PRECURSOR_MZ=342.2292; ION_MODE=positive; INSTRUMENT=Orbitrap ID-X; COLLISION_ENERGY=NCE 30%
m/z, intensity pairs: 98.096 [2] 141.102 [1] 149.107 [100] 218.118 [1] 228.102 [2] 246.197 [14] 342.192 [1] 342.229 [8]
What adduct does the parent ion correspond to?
[M+H]+
Formulas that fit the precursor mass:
C19H27N5O (+1.1 ppm), C18H32ClN3O (-4.3 ppm), C14H27F4N5 (+4.9 ppm), C18H31NO5 (+5.0 ppm); 10 CHNOPSFCl formulas within 5 ppm
State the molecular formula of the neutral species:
C19H27N5O
Substructure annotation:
tertiary amine, piperidine, pyrazole
Structure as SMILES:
Cn1nc2c(c1CN1CCC(COc3cnccn3)CC1)CCCC2
